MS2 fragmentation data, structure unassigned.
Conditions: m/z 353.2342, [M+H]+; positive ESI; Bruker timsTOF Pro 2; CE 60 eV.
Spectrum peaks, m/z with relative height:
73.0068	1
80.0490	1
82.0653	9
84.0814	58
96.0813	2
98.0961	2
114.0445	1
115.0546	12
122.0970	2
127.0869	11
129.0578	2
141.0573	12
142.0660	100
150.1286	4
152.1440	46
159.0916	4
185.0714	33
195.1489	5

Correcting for [M+H]+, the parent compound comes out at 353.2342 - 1.0073 = 352.2269 Da.
Mass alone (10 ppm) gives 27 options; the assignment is C21H28N4O, error +1.7 ppm, RDBE 10.
Fragment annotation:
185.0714 C11H9N2O+, loss of C10H20N2
152.1440 C10H18N+, loss of C11H11N3O
142.0660 C10H8N+, loss of C11H21N3O
141.0573 C10H7N+, loss of C11H22N3O
127.0869 C6H11N2O+, loss of C15H18N2
84.0814 C5H10N+, loss of C16H19N3O; tetrahydropyridinium (piperidine type)
82.0653 C5H8N+, loss of C16H21N3O
Cleaved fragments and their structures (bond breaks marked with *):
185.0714 *C(=O)NCc1ccc2ncccc2c1
152.1440 *C1CCN(C2CCCC2)CC1
142.0660 *Cc1ccc2ncccc2c1
141.0573 *Cc1ccc2ncccc2c1
The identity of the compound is O=C(NCc1ccc2ncccc2c1)NC1CCN(C2CCCC2)CC1, formula C21H28N4O.
